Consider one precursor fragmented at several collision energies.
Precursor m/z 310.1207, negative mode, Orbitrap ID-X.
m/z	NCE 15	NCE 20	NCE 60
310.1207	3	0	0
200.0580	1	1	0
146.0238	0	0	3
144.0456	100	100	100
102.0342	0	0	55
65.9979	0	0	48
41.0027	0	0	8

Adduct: [M-H]-
Formula: C17H17N3O3
Smiles: c1c(CNC(=O)Cc2c(C)noc2C)noc1-c1ccccc1
